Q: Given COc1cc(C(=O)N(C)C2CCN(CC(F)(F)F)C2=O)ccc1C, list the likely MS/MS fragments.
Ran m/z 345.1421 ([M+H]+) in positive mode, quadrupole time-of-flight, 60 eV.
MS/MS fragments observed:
[m=65.039 h=43; m=77.039 h=284 = C6H5+; m=91.055 h=999 = C7H7+; m=93.070 h=37 = C7H9+; m=105.034 h=81 = C7H5O+; m=106.042 h=137 = C7H6O+; m=121.065 h=249 = C8H9O+; m=148.022 h=51; m=149.060 h=179]
